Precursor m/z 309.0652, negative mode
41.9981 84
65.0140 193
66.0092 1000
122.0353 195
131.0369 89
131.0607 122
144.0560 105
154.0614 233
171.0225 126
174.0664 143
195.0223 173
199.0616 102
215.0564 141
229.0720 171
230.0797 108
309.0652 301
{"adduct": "[M-H]-", "formula": "C12H14N4O4S", "class": "Benzene and substituted derivatives / Benzenesulfonamides", "name": "sulfadimethoxine", "smiles": "COc1cc(NS(=O)(=O)c2ccc(N)cc2)nc(OC)n1", "instrument": "Orbitrap ID-X", "collision_energy": "NCE 45"}
